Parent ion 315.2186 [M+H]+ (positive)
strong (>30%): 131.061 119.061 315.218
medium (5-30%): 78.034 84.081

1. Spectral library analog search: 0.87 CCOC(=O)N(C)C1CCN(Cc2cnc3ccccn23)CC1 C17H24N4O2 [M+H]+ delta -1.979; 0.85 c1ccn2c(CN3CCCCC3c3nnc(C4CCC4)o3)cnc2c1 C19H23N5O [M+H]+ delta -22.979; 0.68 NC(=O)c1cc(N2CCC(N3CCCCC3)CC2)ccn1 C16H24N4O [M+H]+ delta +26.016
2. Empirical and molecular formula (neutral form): C18H26N4O
3. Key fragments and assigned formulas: 131.061 C8H7N2+; 119.061 C7H7N2+; 84.081 C5H10N+
4. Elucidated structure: C1CCC(NCc2cnc3ccccn23)(C(=O)NCC(C)C)C1
5. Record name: 1-[({imidazo[1,2-a]pyridin-3-yl}methyl)amino]-N-(2-methylpropyl)cyclopentane-1-carboxamide
6. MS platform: Bruker timsTOF Pro 2
7. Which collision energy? 20/40/60 eV combined
8. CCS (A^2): 182.1
